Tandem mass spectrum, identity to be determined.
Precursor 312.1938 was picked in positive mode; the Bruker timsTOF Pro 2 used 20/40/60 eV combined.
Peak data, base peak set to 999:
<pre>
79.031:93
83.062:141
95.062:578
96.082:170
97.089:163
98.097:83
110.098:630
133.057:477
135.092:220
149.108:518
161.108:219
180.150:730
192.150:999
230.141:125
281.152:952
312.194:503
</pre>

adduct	[M+H]+
formula	C16H21N7
smiles	CN1CCCC(CNc2nccnc2C#N)C1c1ccnn1C
name	3-({[(2R,3S)-1-methyl-2-(1-methyl-1H-pyrazol-5-yl)piperidin-3-yl]methyl}amino)pyrazine-2-carbonitrile
